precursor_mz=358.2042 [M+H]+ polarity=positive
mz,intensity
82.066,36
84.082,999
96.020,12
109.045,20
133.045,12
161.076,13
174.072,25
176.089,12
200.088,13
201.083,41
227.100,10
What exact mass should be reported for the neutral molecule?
357.1965
Formulas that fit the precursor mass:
C19H24FN5O (+1.2 ppm), C12H32N5O3PS (+1.6 ppm), C14H24F5N5 (+4.9 ppm); 39 CHNOPSFCl formulas within 10 ppm
Neutral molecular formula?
C19H24FN5O
Fragment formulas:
84.082 C5H10N+; 82.066 C5H8N+
What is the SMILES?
CC1CCN(C(=O)c2cn(C3CCCNC3)nn2)C1c1cccc(F)c1
MS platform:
Bruker timsTOF Pro 2
Which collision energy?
60 eV
Collision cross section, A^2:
180.1
